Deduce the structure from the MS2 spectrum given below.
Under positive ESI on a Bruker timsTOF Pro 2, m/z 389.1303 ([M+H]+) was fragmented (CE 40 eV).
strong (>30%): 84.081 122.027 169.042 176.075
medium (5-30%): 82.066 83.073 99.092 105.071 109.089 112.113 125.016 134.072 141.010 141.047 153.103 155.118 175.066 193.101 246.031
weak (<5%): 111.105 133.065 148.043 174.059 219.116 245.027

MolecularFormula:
C17H25ClN2O4S
Detected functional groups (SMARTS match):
amide; sulfonamide; benzene ring; piperidine; aryl chloride
Can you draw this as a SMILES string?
CCS(=O)(=O)N1CCC(NC(=O)C(C)Oc2ccc(Cl)cc2C)CC1
Which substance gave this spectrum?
2-(4-chloro-2-methylphenoxy)-N-[1-(ethanesulfonyl)piperidin-4-yl]propanamide
